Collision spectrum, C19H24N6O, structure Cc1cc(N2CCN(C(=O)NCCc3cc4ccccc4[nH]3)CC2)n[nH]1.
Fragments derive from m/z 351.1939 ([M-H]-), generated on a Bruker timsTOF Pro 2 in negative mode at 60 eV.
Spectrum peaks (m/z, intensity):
large (> 30 %): m/z 96.0567,108.0565,129.0582,130.0657,165.1145
medium (5–30 %): m/z 121.0633,122.0719,163.0994
